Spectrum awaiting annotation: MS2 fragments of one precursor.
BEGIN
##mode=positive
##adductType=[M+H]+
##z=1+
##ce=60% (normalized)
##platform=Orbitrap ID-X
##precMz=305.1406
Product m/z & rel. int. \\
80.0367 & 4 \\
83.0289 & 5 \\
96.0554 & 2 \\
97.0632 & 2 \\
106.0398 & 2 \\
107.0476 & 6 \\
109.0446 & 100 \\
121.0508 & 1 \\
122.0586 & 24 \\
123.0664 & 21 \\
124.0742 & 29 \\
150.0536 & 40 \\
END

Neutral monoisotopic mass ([M+H]+): 305.1406 - 1.0073 = 304.1333 Da
Within 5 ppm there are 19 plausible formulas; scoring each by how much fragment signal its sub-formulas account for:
C15H17FN4O2 -0.8 ppm, 100%
C10H18ClFN8 +2.1 ppm, 100%
C8H17FN10S -3.0 ppm, 83%
C8H14F2N10O +4.3 ppm, 100%
C12H18F2N4O3 -4.5 ppm, 100%
Coverage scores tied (C15H17FN4O2, C10H18ClFN8); formula set to C15H17FN4O2 (-0.8 ppm, RDBE 9).
MS2 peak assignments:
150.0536 C6H6N4O+, loss of C9H12FO
124.0742 C5H8N4+, loss of C10H10FO2
123.0664 C5H7N4+, loss of C10H11FO2
122.0586 C5H6N4+, loss of C10H12FO2
109.0446 C7H6F+, loss of C8H12N4O2; fluorobenzyl
107.0476 C5H5N3+, loss of C10H13FNO2
Suggested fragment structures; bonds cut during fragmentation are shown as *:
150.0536 *Nc1ccc(NC(*)=O)c(N)n1
124.0742 *Nc1ccc(N*)c(N)n1
123.0664 *Nc1ccc(N*)c(N)n1
122.0586 *Nc1ccc(N*)c(N)n1
Verdict: Flupirtine, formula C15H17FN4O2, SMILES CCOC(=O)Nc1ccc(NCc2ccc(F)cc2)nc1N.
